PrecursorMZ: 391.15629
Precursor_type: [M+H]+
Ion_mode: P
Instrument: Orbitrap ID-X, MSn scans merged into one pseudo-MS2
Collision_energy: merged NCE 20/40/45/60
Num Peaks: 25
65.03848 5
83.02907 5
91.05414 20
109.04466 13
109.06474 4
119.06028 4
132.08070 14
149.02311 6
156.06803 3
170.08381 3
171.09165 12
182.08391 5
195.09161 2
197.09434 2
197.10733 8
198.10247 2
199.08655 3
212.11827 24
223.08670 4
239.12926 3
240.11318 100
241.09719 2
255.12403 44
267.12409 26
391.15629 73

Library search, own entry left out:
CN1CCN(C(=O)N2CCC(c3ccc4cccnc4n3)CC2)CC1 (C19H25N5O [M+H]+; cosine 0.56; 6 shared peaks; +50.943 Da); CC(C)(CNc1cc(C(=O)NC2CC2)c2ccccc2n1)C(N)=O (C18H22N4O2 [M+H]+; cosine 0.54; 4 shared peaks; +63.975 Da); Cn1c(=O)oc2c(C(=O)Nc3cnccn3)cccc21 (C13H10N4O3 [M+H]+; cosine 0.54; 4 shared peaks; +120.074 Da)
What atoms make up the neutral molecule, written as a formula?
C22H19FN4O2
Resolved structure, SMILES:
Cc1ccc(-n2nc3c(=O)n(CC(=O)c4ccc(F)cc4)nc(C)c3c2C)cc1
